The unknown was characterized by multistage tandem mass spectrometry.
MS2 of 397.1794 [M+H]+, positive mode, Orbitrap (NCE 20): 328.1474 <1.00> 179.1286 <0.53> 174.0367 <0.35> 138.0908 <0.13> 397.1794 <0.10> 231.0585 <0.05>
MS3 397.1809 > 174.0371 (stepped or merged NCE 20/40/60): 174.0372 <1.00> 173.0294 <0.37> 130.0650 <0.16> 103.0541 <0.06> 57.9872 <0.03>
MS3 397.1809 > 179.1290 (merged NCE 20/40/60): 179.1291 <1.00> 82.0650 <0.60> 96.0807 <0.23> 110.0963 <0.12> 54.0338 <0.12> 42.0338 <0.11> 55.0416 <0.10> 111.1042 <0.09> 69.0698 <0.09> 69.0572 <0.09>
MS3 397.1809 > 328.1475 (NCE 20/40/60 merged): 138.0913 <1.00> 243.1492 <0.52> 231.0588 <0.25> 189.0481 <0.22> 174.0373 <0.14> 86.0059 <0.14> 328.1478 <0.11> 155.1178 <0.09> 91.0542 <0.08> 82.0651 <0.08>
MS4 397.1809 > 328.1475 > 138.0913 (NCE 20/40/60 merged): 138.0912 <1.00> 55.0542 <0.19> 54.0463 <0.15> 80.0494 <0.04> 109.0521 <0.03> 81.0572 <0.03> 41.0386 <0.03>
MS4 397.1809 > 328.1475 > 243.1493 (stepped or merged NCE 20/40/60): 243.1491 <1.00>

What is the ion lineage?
C20H25N6OS+ -(C10H17N5O)-> C10H8NS+
C20H25N6OS+ -(C11H10N2OS)-> C9H15N4+
C20H25N6OS+ -(C2H3N3)-> C18H22N3OS+ -(C10H10N2S)-> C8H12NO+
C20H25N6OS+ -(C2H3N3)-> C18H22N3OS+ -(C3H3NS)-> C15H19N2O+
Question: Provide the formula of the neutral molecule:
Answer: C20H24N6OS
Question: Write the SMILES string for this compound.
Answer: O=C(CN1CCC(Cn2ccnn2)CC1)NC(c1ccccc1)c1nccs1
